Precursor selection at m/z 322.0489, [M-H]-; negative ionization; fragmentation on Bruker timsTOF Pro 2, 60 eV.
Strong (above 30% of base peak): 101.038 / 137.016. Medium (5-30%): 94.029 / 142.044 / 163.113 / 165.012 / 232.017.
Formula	C15H14ClNO5
Smiles	Cc1c(C(=O)N2CCOCC2C(=O)O)oc2c(Cl)cccc12
